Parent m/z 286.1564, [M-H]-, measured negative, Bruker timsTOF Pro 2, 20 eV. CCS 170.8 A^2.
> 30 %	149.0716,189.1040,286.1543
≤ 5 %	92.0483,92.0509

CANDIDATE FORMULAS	C8H23ClFN7O (0.0 ppm), C16H21N3O2 (+1.0 ppm), C11H22ClN7 (+4.0 ppm), C9H18FN9O (+6.4 ppm), C10H23F2N3O4 (-6.9 ppm); 14 CHNOPSFCl formulas within 10 ppm
FORMULA	C16H21N3O2
FRAGMENTS	189.1040 C11H13N2O-, 149.0716 C8H9N2O-, 92.0509 C6H6N-
SMILES	C(CC)(NCC(=O)Nc1ccccc1)c1c(C)noc1C
